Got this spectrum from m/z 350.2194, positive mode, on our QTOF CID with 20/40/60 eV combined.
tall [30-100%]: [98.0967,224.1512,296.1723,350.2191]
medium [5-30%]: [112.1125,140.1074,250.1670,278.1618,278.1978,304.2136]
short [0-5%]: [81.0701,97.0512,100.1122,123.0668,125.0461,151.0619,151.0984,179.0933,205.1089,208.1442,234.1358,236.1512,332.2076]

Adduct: [M+H]+
Neutral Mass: 349.2114
Precursor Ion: C17H28N5O3+
Formula: C17H27N5O3
Smiles: c1nc(NC(=O)C(C)OCC2CC2)nn1CC(=O)N1CCCCCC1
